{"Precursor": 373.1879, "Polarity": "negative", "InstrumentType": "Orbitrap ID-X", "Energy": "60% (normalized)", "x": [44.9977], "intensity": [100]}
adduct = [M+HCOO]-
formula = C18H24N4O2
smiles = O=C(NCCCc1ccccc1)Nc1cnn(C2CCOCC2)c1
